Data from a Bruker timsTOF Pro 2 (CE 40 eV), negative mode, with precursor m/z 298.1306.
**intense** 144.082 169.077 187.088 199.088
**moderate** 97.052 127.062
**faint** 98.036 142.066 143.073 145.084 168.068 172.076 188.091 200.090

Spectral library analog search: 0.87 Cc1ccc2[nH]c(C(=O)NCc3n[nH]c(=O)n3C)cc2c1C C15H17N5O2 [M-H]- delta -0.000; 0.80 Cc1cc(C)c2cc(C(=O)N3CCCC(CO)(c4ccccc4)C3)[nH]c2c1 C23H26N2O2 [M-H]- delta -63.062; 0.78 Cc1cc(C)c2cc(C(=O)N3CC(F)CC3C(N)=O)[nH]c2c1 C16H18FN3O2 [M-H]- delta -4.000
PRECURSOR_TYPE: [M-H]-
Monoisotopic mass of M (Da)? 299.1382
Identify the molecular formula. C15H17N5O2
Fragmentation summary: 199.088 C12H11N2O-; 187.088 C11H11N2O-; 169.077 C11H9N2-; 144.082 C10H10N-; 127.062 C4H7N4O-; 98.036 C3H4N3O-; 97.052 C3H5N4-
Which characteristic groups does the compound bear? amide, alcohol, benzene ring, indole
What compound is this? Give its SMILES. c12cc(C(=O)NCc3nnc(CO)[nH]3)[nH]c1ccc(C)c2C
